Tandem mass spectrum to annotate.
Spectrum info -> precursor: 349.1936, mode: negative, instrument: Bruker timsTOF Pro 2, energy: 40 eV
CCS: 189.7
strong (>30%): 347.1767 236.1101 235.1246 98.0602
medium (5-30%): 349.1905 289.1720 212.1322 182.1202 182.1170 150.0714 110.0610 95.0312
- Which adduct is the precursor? [M-H]-
- Chemical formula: C19H27FN2O3
- Which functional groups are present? amide, alcohol, tertiary amine, benzene ring, piperidine, aryl fluoride
- Structure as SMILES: O=C(NC1(CO)CCOCC1)C1CCCN(Cc2cccc(F)c2)C1
